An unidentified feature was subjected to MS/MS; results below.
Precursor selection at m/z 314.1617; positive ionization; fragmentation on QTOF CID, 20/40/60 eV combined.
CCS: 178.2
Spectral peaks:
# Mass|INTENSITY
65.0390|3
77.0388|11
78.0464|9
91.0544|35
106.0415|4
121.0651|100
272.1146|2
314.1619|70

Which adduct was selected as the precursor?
[M+H]+
Fragmentation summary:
121.0651 C8H9O+; 91.0544 C7H7+; 77.0388 C6H5+
Hallmark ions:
91.0544 = benzyl/tropylium, 77.0388 = phenyl
Neutral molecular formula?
C16H19N5O2
Any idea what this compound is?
3-[4-cyano-1-(propan-2-yl)-1H-pyrazol-3-yl]-1-[(3-methoxyphenyl)methyl]urea
Suggested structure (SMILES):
COc1cccc(CNC(=O)Nc2nn(C(C)C)cc2C#N)c1
